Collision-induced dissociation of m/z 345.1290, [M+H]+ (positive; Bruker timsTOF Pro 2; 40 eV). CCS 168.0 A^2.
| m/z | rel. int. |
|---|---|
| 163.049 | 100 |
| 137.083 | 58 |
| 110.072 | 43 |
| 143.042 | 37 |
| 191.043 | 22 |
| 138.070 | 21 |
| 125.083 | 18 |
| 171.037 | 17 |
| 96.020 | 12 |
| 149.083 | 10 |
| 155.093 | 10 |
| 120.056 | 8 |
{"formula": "C13H15F3N6O2", "smiles": "Cc1cc(C(F)(F)F)nn1CC(=O)NC1CCOC1c1ncn[nH]1", "name": "2-[5-methyl-3-(trifluoromethyl)-1H-pyrazol-1-yl]-N-[(2R,3S)-2-(1H-1,2,4-triazol-5-yl)oxolan-3-yl]acetamide"}
